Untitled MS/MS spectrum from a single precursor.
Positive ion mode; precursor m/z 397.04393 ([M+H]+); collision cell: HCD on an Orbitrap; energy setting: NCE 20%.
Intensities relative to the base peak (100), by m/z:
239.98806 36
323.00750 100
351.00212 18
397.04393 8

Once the [M+H]+ adduct is accounted for, M = 397.04393 - 1.0073 = 396.0367 Da.
121 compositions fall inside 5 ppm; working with C17H17ClN2O3S2 (-0.7 ppm; RDBE 10).
MS2 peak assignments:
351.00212 C15H12ClN2O2S2+, loss of ethanol (C2H6O)
323.00750 C14H12ClN2OS2+, loss of C3H6O2 (methyl acetate or propionic acid)
Cleaved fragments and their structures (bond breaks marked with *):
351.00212 *C(=O)C1CSCCN1C(=O)c1csc(-c2ccccc2Cl)n1
323.00750 *C1CSCCN1C(=O)c1csc(-c2ccccc2Cl)n1
Answer: C17H17ClN2O3S2, C(C)OC(=O)C1CSCCN1C(=O)c1csc(-c2ccccc2Cl)n1
Any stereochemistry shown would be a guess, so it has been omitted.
